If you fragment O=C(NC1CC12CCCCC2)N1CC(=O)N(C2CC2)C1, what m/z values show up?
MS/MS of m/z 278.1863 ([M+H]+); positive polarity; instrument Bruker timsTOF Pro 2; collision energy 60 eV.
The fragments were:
109.1020 (rel. 100)
107.0850 (rel. 8)
105.0714 (rel. 6)
94.0781 (rel. 12)
93.0714 (rel. 11)
91.0644 (rel. 20)
91.0555 (rel. 4)
85.0402 (rel. 9)
81.0708 (rel. 34)
79.0554 (rel. 66)
77.0455 (rel. 12)
77.0394 (rel. 29)
70.0667 (rel. 51)
70.0296 (rel. 26)
67.0551 (rel. 8)
